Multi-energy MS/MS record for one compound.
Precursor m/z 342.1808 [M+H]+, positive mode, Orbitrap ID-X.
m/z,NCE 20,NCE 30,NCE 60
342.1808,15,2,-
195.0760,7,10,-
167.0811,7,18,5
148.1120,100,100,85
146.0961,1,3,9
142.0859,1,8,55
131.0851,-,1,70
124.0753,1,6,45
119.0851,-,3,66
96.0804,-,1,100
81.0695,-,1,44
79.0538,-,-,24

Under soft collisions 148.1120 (C10H14N+) leads; under hard collisions 96.0804 (C6H10N+) leads.
- what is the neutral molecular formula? C19H23N3O3
- Structure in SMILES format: Cc1cccc2c1CCN(C(=O)C1CCC3(CC1)NC(=O)NC3=O)C2
